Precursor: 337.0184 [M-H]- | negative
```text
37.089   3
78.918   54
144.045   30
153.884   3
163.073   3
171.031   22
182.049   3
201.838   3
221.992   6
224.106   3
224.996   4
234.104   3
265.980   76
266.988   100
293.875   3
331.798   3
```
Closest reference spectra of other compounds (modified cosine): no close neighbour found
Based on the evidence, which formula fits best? C14H15BrN2O3
Major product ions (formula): 221.992 C10H9BrN-, 163.073 C10H11O2-, 78.918 Br-
Which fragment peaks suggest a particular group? 78.918 = bromide
RDB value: 8
Tentative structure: Cc1nocc1C(=O)NC(C)(CO)c1cccc(Br)c1
Instrument: Bruker timsTOF Pro 2
Energy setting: stepped 20/40/60 eV
Collision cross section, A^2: 190.7
